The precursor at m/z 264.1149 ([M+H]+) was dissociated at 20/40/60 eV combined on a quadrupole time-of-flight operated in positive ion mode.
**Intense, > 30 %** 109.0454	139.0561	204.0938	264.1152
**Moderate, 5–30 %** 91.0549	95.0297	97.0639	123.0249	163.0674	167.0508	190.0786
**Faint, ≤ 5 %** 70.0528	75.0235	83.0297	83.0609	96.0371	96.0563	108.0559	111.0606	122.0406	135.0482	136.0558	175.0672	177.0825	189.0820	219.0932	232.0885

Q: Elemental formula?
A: C13H14FN3O2
Q: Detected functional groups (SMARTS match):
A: ester; methoxy; aniline nitrogen; benzene ring; pyrazole; aryl fluoride
Q: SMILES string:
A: COC(=O)C(Nc1cnn(C)c1)c1ccc(F)cc1
Q: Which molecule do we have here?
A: methyl 2-(4-fluorophenyl)-2-[(1-methyl-1H-pyrazol-4-yl)amino]acetate
